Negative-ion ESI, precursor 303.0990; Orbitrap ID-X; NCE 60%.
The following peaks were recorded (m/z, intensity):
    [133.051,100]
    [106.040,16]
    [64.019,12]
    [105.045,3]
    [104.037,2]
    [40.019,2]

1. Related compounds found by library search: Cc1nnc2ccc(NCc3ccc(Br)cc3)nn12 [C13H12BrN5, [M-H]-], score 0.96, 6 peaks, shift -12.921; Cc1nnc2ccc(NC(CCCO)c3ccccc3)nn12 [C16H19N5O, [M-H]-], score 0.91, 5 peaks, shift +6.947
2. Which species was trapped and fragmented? [M-H]-
3. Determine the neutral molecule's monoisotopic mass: 304.1073
4. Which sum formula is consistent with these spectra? C16H12N6O
5. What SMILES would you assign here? N(C(=O)c1ccc2nnc(C)n2n1)c1cccc2ncccc12
